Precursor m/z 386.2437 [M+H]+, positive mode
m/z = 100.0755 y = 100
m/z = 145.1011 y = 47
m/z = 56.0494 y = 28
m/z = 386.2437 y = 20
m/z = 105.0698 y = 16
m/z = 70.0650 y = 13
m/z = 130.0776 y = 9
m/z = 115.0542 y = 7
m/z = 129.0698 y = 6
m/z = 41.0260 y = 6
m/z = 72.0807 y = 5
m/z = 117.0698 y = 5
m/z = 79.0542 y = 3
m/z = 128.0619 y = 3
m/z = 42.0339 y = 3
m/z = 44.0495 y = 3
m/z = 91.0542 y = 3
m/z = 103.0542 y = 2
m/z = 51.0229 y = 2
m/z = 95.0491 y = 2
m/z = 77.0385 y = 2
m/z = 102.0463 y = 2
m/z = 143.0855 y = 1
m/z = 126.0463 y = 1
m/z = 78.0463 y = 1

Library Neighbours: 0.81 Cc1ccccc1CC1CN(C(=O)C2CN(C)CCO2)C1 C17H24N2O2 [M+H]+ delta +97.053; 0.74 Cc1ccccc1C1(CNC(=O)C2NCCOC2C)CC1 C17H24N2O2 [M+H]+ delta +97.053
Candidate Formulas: C22H31N3O3 (-0.3 ppm), C12H29F2N9O3 (+0.7 ppm), C14H33ClFN7O2 (-1.1 ppm), C17H31F4N3O2 (+3.1 ppm); 21 CHNOPSFCl formulas within 5 ppm
Formula: C22H31N3O3
Precursor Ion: C22H32N3O3+
Fragments: 145.1011 C11H13+; 105.0698 C8H9+; 100.0755 C5H10NO+; 70.0650 C4H8N+; 56.0494 C3H6N+
Diagnostic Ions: 100.0755 = methylene-morpholinium
Smiles: Cc1cc(C)cc(C2(C(=O)N3CCN(C(=O)CN4CCOCC4)CC3)CC2)c1
Instrument: Orbitrap ID-X, MSn scans merged into one pseudo-MS2
Collision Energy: merged NCE 20/30/40/45/60
